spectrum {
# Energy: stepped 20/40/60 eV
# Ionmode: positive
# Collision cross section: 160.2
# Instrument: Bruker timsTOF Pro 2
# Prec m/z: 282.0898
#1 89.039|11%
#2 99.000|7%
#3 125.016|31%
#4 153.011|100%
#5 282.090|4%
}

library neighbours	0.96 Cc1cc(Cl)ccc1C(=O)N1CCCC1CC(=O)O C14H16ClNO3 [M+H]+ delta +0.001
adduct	[M+H]+
neutral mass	281.0819
formula	C14H16ClNO3
rdbe	7
smiles	Cc1ccc(C(=O)N(CC(=O)O)CC2CC2)c(Cl)c1
